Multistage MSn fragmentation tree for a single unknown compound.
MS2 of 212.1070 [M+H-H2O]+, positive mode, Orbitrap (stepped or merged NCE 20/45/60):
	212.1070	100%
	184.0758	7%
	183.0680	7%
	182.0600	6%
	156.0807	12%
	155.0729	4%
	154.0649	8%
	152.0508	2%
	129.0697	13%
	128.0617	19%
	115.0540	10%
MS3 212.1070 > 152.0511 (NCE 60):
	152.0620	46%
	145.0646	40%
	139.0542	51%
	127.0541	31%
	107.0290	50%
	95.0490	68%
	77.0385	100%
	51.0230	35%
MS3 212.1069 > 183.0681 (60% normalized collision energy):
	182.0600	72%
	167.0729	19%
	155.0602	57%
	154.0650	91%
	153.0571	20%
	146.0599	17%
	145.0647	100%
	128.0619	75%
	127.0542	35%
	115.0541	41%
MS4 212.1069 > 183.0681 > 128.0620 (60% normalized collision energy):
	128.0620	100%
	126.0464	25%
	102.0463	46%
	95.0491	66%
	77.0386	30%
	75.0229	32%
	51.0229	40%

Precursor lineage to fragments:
C14H14NO+ -(C2H5)-> C12H9NO+ -(C2HNO)-> C10H8+
{"formula": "C14H15NO2", "smiles": "CCn1cc(-c2ccccc2)c(C(=O)O)c1C"}
